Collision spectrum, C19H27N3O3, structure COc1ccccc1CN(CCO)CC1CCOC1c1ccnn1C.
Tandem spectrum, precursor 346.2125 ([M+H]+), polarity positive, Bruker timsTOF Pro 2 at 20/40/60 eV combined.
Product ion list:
strong (>30%): 346.213 [C19H28N3O3+] 273.160 121.066 [C8H9O+] 91.055 [C7H7+]
medium (5-30%): 194.119 [C11H16NO2+] 93.071 [C7H9+]
CCS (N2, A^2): 176.8
